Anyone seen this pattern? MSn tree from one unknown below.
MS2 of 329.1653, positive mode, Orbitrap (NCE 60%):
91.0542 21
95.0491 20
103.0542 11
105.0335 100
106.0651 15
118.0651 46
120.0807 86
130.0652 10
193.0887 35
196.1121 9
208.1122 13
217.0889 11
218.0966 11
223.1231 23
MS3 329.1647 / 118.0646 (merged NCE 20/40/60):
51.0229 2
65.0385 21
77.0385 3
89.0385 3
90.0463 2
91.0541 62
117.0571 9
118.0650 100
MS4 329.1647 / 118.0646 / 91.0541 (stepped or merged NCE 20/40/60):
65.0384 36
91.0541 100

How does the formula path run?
C22H21N2O+, minus C14H13NO gives C8H8N+, minus CHN gives C7H7+
1. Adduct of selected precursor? [M+H]+
2. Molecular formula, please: C22H20N2O
3. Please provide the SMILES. O=C(c1ccccc1)C1N(c2ccccc2)CCN1c1ccccc1
4. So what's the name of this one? (1,3-Diphenyl-2-imidazolidinyl)(phenyl)methanone
